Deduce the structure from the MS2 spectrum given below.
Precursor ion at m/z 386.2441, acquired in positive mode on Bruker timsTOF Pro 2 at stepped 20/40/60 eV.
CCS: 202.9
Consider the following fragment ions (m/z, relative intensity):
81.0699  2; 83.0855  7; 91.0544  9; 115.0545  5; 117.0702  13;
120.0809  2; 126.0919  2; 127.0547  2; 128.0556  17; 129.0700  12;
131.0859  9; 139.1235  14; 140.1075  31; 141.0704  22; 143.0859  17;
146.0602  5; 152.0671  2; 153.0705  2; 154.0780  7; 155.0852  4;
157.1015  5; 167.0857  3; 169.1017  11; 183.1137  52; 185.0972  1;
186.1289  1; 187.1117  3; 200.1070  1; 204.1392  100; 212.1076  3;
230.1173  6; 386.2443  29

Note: [M+H]+ assumed; M = 386.2441 - 1.0073 = 385.2368 Da.
Against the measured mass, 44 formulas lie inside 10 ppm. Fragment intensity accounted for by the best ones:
C22H31N3O3 +0.7 ppm, 95%
C15H31N9OS -1.0 ppm, 83%
C16H32N7O2P +3.4 ppm, 82%
C15H28FN9O2 +4.7 ppm, 85%
C18H27N9O +7.7 ppm, 85%
Anyone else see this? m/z 183.1137 fits C9H15N2O2+ from C22H31N3O3 but nothing from C18H27N9O.
We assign C22H31N3O3, which fits the MS/MS peaks best (+0.7 ppm; RDBE = 9).
Diagnostic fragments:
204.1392 C13H18NO+, loss of C9H14N2O2
183.1137 C9H15N2O2+, loss of C13H17NO
169.1017 C13H13+, loss of C9H19N3O3
143.0859 C11H11+, loss of C11H21N3O3
141.0704 C11H9+, loss of C11H23N3O3
140.1075 C8H14NO+, loss of C14H18N2O2
139.1235 C8H15N2+, loss of C14H17NO3
129.0700 C10H9+, loss of C12H23N3O3
117.0702 C9H9+, loss of C13H23N3O3
Substructure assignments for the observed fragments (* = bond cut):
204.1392 *N1CC(c2ccccc2)C2COCCC21
183.1137 *C(=O)NC1CCC(C(=O)NC)CC1
140.1075 *C1CCC(C(=O)NC)CC1
The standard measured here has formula C22H31N3O3 and structure CNC(=O)C1CCC(NC(=O)N2CC(c3ccccc3)C3COCCC32)CC1.
